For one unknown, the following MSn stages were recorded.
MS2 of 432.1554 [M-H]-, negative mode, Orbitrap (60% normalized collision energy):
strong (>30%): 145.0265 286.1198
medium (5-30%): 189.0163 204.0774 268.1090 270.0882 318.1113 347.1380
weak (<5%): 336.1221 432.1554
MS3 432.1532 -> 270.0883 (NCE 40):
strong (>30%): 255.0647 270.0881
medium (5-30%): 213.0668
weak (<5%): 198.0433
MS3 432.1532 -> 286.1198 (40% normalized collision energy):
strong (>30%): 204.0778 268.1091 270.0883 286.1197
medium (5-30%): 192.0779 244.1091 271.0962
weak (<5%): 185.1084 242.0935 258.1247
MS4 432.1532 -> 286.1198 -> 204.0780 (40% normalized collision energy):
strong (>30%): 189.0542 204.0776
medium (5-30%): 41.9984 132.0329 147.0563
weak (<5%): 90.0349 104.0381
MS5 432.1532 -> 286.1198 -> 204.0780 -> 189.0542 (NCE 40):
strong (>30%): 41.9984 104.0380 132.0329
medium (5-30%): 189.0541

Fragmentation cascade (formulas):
C22H21F3N3O3- -(C8H9F3)-> C14H12N3O3-
C22H21F3N3O3- -(C7H5F3)-> C15H16N3O3- -(C5H6O)-> C10H10N3O2- -(CH3)-> C9H7N3O2-
{"formula": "C22H22F3N3O3", "smiles": "Cn1c2c(c(=O)n(C)c1=O)C(c1ccc(C(F)(F)F)cc1)C1=C(CC(C)(C)CC1=O)N2"}
